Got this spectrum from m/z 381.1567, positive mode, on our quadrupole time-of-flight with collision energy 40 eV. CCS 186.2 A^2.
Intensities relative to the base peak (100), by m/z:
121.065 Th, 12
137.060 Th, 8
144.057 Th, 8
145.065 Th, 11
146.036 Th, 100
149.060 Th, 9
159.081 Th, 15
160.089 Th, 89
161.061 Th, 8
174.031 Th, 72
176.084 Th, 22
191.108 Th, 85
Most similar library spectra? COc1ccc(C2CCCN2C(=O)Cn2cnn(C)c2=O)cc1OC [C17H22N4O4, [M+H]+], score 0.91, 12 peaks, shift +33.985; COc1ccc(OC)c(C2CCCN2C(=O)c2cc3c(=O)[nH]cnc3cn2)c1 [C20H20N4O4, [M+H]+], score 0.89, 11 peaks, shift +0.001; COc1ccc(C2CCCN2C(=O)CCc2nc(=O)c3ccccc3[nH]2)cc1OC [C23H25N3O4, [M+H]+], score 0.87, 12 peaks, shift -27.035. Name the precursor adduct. [M+H]+. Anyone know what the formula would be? C20H20N4O4. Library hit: 6-[2-(3,4-dimethoxyphenyl)pyrrolidine-1-carbonyl]-3H,4H-pyrido[3,4-d]pyrimidin-4-one. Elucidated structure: O(C)c1cc(C2CCCN2C(=O)c2cc3c(=O)[nH]cnc3cn2)ccc1OC.
